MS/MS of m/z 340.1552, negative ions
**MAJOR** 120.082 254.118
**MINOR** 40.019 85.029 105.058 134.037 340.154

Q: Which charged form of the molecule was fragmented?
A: [M-H]-
Q: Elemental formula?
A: C20H23NO4
Q: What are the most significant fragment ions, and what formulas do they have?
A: 254.118 C16H16NO2-, 120.082 C8H10N-, 85.029 C4H5O2-
Q: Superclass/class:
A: Phenoxyacetic acid derivatives
Q: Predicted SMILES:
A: Cc1cc(C)cc(NC(=O)Cc2ccc(OC(C)(C)C(=O)O)cc2)c1
Q: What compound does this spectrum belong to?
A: Efaproxiral
Q: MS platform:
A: Orbitrap ID-X, MSn scans merged into one pseudo-MS2
Q: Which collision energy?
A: stepped or merged NCE 15/20/40/60
